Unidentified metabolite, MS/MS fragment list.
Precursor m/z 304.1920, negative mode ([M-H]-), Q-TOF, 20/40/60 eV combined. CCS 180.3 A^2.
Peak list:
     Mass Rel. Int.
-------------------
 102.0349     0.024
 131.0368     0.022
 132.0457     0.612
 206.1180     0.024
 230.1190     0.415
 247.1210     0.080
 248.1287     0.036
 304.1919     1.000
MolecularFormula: C18H27NO3
What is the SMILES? CC(C)(C)OCc1ccccc1C(=O)NCC1CCCC1O
